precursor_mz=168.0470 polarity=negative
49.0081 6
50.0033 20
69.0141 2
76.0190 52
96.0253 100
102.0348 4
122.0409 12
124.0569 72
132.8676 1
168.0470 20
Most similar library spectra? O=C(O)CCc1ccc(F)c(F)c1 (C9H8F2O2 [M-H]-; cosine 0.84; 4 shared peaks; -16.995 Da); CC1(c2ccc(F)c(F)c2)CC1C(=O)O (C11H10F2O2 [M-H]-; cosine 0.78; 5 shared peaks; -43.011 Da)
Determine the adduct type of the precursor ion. [M-H]-
Q: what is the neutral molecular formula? C8H8FNO2
Substructure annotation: carboxylic acid, pyridine, aryl fluoride
Elucidated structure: O=C(O)CCc1cncc(F)c1
Instrument: Orbitrap ID-X, MSn scans merged into one pseudo-MS2
Collision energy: stepped or merged NCE 20/30/40/60
